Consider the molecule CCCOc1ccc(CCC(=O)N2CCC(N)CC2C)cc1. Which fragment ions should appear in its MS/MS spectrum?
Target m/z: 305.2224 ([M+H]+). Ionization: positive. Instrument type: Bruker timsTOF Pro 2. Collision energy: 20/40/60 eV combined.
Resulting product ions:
30-100%	98.0967 [C6H12N+],107.0496 [C7H7O+],115.1233 [C6H15N2+],305.2226 [C18H29N2O2+]
5-30%	77.0386 [C6H5+],149.0968 [C10H13O+],288.1963 [C18H26NO2+]
0-5%	69.0700 [C5H9+]
